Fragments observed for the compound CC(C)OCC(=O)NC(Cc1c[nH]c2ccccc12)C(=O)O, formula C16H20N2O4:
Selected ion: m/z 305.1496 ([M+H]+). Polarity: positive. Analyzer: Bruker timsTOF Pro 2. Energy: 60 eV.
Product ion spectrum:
(77.0389) 30 "C6H5+" | (91.0548) 62 | (103.0544) 145 | (115.0544) 630 "C9H7+" | (116.0507) 28 "C8H6N+" | (117.0578) 414 "C8H7N+" | (117.0685) 80 | (118.0658) 347 "C8H8N+" | (127.0552) 42 "C10H7+" | (128.0498) 96 "C9H6N+" | (128.0628) 32 "C10H8+" | (130.0658) 1000 "C9H8N+" | (132.0814) 578 "C9H10N+" | (142.0655) 250 "C10H8N+" | (143.0727) 230 "C10H9N+" | (144.0814) 205 "C10H10N+" | (146.0619) 52 | (158.0836) 124 "C10H10N2+" | (159.0923) 179 "C10H11N2+" | (170.0607) 158 "C11H8NO+"
